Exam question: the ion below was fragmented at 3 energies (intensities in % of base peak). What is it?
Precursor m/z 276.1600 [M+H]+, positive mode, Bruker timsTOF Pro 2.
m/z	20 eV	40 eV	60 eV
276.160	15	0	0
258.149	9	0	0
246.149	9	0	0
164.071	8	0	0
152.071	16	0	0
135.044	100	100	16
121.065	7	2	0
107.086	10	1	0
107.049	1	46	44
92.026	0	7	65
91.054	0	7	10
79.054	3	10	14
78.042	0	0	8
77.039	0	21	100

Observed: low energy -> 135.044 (C8H7O2+) base peak; high energy -> 77.039 (C6H5+) base peak.
What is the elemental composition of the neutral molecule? C16H21NO3. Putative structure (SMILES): c1(C(=O)NCC2CC23CCOCC3)cccc(OC)c1.
